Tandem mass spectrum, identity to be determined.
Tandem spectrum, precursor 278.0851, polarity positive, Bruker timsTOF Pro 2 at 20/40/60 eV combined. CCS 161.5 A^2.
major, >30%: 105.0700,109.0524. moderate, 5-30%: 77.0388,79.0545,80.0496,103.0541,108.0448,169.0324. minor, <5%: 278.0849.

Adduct [M+H]+ -> M = 278.0851 - 1.0073 = 277.0778 Da
Accurate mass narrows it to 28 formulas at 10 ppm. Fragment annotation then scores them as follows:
C12H9F2N5O +1.1 ppm, 100%
C14H13ClFN3 -1.4 ppm, 100%
C14H15NO3S +2.0 ppm, 100%
Fragment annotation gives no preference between C14H15NO3S and C12H9F2N5O; C14H15NO3S is the formula (+2.0 ppm, RDBE 8).
Diagnostic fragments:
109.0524 C6H7NO+, loss of C8H9O2S
105.0700 C8H9+, loss of C6H7NO3S
80.0496 C5H6N+, loss of C9H10O3S
79.0545 C6H7+, loss of C8H9NO3S
77.0388 C6H5+, loss of C8H11NO3S; phenyl
Observed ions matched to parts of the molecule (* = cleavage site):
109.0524 *Nc1ccccc1O
105.0700 *c1ccc(C)cc1C
79.0545 *c1ccccc1*
77.0388 *c1ccccc1*
Our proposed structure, Cc1ccc(S(=O)(=O)Nc2ccccc2O)c(C)c1, matches the formula C14H15NO3S.
Isomers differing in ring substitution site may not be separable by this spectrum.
